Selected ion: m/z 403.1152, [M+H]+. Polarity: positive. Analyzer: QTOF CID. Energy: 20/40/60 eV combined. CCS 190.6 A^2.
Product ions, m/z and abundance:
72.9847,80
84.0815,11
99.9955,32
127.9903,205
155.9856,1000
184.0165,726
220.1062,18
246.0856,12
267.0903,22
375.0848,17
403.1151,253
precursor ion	C17H19ClF3N4O2+
fragments	184.0165 C8H7ClNO2+, 155.9856 C6H3ClNO2+, 127.9903 C5H3ClNO+
formula	C17H18ClF3N4O2
rdbe	9
smiles	CCOc1ncc(C(=O)N2CCCC(n3ccc(C(F)(F)F)n3)C2)cc1Cl
